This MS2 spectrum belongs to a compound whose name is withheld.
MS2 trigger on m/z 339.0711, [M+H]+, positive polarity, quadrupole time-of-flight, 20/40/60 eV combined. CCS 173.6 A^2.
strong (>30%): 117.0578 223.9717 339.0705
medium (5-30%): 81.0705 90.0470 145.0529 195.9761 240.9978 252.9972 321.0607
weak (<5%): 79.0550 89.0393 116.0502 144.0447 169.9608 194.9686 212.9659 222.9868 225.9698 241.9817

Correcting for [M+H]+, the parent compound comes out at 339.0711 - 1.0073 = 338.0638 Da.
The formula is C15H19BrN2O2 (+2.5 ppm, RDBE 7).
Observed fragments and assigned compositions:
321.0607 C15H18BrN2O+, loss of water (H2O)
252.9972 C10H10BrN2O+, loss of C5H10O
240.9978 C9H10BrN2O+, loss of C6H10O
223.9717 C9H7BrNO+, loss of C6H13NO
195.9761 C8H7BrN+, loss of C7H13NO2
194.9686 C8H6BrN+, loss of C7H14NO2
145.0529 C9H7NO+, loss of C6H13BrNO
117.0578 C8H7N+, loss of C7H13BrNO2
81.0705 C6H9+, loss of C9H11BrN2O2
Confirmed: OC1CCCC1CNC(=O)c1cc(Br)cnc1C1CC1 (C15H19BrN2O2).
